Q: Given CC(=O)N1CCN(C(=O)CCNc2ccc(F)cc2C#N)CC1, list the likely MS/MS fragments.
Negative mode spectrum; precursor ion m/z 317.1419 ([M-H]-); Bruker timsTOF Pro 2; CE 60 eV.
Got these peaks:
127.0878 (1000) <C6H11N2O->
135.0362 (447) <C7H4FN2->
125.0730 (388)
72.0452 (377) <C3H6NO->
84.0453 (219) <C4H6NO->
98.0601 (177) <C5H8NO->
115.0298 (65) <C7H3N2->
85.0772 (44) <C4H9N2->
88.0190 (35) <C6H2N->
108.0259 (34) <C6H3FN->
107.0615 (33) <C6H7N2->
123.0546 (29) <C6H7N2O->
Ion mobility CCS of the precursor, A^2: 172.1
